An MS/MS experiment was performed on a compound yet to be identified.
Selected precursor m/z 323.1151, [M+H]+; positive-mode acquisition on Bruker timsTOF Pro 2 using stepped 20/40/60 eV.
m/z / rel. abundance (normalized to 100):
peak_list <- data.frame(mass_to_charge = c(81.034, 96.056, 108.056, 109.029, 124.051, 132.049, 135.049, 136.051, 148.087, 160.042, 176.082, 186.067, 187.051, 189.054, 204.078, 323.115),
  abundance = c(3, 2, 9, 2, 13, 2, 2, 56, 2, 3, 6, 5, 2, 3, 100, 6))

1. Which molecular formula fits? C17H14N4O3
2. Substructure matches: amide, nitrile, benzene ring, furan, pyrazole
3. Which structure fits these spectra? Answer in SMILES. Cn1ccc(NC(=O)c2occc2COc2cccc(C#N)c2)n1
